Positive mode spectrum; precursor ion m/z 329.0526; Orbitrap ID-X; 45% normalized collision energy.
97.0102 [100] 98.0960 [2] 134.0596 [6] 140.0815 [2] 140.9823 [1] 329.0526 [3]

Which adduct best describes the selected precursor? [M+H]+
Chemical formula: C15H12N4OS2
Looking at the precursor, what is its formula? C15H13N4OS2+
Which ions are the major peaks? 97.0102 C5H5S+
Loss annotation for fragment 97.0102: C10H8N4OS
Annotated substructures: methoxy, benzene ring, thiophene
Identify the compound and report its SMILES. COc1ccc(-c2nnc3sc(Cc4cccs4)nn23)cc1
